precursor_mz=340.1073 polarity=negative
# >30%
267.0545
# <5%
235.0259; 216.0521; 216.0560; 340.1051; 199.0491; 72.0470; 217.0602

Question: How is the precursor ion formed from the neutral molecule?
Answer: [M-H]-
Question: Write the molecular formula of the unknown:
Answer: C15H20ClN3O4
Question: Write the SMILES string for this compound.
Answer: CNC(=O)CC1(O)CCCN(C(=O)c2cnc(OC)c(Cl)c2)C1
Question: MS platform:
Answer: Bruker timsTOF Pro 2
Question: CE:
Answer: 20 eV
Question: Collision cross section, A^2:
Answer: 178.9
